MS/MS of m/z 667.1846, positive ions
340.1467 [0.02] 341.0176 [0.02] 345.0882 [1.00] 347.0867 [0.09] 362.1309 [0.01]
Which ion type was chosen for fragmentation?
[2M+Na]+
Which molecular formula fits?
C15H18N2O4S
Precursor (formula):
C30H36N4NaO8S2+
Q: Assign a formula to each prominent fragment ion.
345.0882 C15H18N2NaO4S+
Instrument:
Bruker timsTOF Pro 2
CE:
40 eV
Collision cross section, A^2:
240.6
